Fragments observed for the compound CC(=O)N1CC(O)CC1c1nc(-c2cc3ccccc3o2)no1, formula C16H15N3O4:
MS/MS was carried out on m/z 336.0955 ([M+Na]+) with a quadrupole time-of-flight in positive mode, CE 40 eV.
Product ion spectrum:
Big peaks: 86.0604 [C4H8NO+]; 128.0702 [C6H10NO2+]. Mid-size peaks: 87.0562; 129.0670; 150.0524 [C6H9NNaO2+]; 152.0714.
Collision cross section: 237.4
